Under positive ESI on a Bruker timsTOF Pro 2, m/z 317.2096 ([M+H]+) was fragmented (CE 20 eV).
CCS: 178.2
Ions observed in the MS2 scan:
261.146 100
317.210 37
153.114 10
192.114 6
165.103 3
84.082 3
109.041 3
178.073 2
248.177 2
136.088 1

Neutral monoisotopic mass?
316.2012
PRECURSOR_FORMULA:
C16H25N6O+
What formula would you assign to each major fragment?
261.146 C12H17N6O+, 192.114 C10H14N3O+, 165.103 C9H13N2O+, 153.114 C7H13N4+, 84.082 C5H10N+
What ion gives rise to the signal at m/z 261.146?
C12H17N6O+
Which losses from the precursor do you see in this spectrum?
C4H8 (butene) to 261.146
Do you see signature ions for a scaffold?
84.082 = tetrahydropyridinium (piperidine type)
What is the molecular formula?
C16H24N6O
From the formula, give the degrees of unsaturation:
8
functional_groups:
amide, piperidine, pyrazole
Report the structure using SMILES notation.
Cc1cc(C(=O)N2CCCCC2c2nc[nH]n2)nn1C(C)(C)C
